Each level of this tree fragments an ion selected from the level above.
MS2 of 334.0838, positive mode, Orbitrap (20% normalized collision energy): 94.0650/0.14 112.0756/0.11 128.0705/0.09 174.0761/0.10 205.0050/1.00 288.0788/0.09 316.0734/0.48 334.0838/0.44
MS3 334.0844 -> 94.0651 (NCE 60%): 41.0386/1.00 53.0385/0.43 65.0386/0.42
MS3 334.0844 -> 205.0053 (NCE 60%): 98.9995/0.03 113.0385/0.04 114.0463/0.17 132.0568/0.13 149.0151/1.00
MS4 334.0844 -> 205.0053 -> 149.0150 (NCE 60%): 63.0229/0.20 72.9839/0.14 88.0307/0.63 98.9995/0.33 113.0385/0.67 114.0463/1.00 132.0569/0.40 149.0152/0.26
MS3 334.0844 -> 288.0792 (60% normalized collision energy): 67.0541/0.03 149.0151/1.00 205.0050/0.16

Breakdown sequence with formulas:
C17H17ClNO4+ -(C11H9ClO4)-> C6H8N+
C17H17ClNO4+ -(C6H11NO2)-> C11H6ClO2+ -(C2O2)-> C9H6Cl+
C17H17ClNO4+ -(CH2O2)-> C16H15ClNO2+
- Determine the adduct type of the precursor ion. [M+H]+
- Chemical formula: C17H16ClNO4
- Proposed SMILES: O=C(O)C1CCCN(C(=O)c2ccc(-c3ccccc3Cl)o2)C1
